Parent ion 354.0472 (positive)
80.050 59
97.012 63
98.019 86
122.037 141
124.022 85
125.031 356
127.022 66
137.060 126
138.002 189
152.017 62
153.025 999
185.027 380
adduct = [M+H-CH3OH]+
candidate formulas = C16H19NO6S2 (+2.0 ppm), C13H16Cl2F3N5O (-5.9 ppm), C10H15ClF2N7O3P (+8.0 ppm); 175 CHNOPSFCl formulas within 10 ppm
formula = C16H19NO6S2
fragments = 185.027 C8H9O3S+; 153.025 C7H7NOS+; 138.002 C6H4NOS+; 125.031 C6H7NS+; 122.037 C7H6O2+
groups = ester, methoxy, sulfonamide, benzene ring, thiophene
smiles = COC(=O)c1c(NS(=O)(=O)c2cc(OC)cc(OC)c2)sc(C)c1C
instrument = Bruker timsTOF Pro 2
collision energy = 40 eV
ccs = 177.8
